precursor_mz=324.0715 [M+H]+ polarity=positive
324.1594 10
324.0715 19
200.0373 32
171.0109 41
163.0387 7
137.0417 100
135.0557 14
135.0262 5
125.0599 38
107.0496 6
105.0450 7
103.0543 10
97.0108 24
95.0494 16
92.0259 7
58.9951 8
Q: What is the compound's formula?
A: C15H17NO3S2
Q: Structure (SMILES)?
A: COc1cccc(S(=O)(=O)N2CCC(c3cccs3)C2)c1
Q: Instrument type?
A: Orbitrap ID-X
Q: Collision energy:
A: NCE 20/30/60 merged
